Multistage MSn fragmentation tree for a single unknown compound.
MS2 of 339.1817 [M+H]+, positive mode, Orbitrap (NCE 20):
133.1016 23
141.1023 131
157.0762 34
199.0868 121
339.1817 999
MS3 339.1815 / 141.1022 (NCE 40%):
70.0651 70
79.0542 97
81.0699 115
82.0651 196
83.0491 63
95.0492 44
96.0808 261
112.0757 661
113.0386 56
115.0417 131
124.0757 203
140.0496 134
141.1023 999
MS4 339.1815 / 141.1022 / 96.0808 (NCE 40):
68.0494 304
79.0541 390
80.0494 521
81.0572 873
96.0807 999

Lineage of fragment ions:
C19H23N4O2+, minus C12H10N2O gives C7H13N2O+, minus CH3NO gives C6H10N+
1. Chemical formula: C19H22N4O2
2. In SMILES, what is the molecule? c1(-n2cc(CCC(=O)N3CCC4(CNC(=O)C4)C3)cn2)ccccc1
